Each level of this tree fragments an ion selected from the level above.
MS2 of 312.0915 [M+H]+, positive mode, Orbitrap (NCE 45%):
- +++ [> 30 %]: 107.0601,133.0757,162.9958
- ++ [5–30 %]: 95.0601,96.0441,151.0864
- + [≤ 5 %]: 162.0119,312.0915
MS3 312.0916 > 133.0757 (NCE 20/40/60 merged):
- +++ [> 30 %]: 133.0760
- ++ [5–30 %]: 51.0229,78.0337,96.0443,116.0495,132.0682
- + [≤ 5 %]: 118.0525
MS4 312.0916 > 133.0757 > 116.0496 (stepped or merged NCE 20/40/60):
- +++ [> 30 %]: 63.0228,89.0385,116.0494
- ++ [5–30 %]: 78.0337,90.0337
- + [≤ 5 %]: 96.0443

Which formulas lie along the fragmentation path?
C15H14N5OS+ -(C7H5N3OS)-> C8H9N2+ -(H3N)-> C8H6N+
Composition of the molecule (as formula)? C15H13N5OS. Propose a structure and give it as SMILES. O=C(NC1CN(c2ccccn2)C1)c1ccc2nsnc2c1. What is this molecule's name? N-[1-(pyridin-2-yl)azetidin-3-yl]-2,1,3-benzothiadiazole-5-carboxamide.
